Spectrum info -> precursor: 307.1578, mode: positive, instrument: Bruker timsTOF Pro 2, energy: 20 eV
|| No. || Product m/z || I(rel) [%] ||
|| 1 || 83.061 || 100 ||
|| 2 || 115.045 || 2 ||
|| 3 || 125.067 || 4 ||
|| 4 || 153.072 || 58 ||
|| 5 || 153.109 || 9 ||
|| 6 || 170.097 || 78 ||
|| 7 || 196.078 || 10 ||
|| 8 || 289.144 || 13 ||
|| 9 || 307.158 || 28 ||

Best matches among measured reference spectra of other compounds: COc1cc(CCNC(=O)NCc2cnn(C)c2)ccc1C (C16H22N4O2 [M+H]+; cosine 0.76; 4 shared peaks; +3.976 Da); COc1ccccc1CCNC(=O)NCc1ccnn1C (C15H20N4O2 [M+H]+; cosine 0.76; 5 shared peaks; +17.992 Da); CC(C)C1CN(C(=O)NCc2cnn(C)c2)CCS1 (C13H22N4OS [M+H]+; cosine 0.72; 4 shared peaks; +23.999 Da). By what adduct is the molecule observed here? [M+H]+. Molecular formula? C15H19FN4O2. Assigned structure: CC(O)C(NC(=O)NCc1cnn(C)c1)c1ccccc1F.
